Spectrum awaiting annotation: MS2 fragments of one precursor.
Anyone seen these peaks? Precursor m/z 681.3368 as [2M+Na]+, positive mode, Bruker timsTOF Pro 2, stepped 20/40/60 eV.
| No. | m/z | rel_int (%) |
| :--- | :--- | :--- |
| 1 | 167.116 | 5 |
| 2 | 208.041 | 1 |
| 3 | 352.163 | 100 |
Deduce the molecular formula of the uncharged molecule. C18H23N3O3. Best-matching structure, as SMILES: C1COCCN1CCN(C)C(=O)Cc1coc(-c2ccccc2)n1.
